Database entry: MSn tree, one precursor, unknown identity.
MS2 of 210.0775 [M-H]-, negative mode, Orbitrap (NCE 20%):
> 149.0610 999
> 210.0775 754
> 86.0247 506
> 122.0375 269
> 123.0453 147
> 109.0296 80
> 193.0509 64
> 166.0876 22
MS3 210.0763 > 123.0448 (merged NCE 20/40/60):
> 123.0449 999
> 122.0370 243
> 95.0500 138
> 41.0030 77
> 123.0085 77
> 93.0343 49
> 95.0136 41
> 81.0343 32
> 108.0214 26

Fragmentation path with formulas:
C10H12NO4- -(C3H5NO2)-> C7H7O2-
FORMULA	C10H13NO4
CLASS	Phenylpropanoic acids
NAME	methyldopa
SMILES	CC(N)(Cc1ccc(O)c(O)c1)C(=O)O
